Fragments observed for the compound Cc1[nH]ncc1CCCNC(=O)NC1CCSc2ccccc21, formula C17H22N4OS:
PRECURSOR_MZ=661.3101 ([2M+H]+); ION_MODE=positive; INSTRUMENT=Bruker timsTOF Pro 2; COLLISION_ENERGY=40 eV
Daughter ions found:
# > 30 %
149.0423 [C9H9S+],166.0984 [C8H12N3O+],183.1250 [C8H15N4O+]
# ≤ 5 %
86.0946,116.0622 [C9H8+]
Ion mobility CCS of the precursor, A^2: 251.1
